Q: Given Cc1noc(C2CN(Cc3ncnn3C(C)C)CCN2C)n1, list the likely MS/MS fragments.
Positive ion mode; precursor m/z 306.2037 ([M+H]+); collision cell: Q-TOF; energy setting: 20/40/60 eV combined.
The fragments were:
70.0658,0.03(C4H8N+) 82.0658,0.09(C5H8N+) 83.0622,0.12(C4H7N2+) 96.0688,0.03(C5H8N2+) 97.0766,0.04(C5H9N2+) 98.0843,0.40(C5H10N2+) 111.0924,1.00(C6H11N2+) 154.0980,0.04(C7H12N3O+) 195.1243,0.07(C9H15N4O+) 222.1719,0.84(C11H20N5+) 306.2044,0.03(C14H24N7O+)
CCS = 170.8
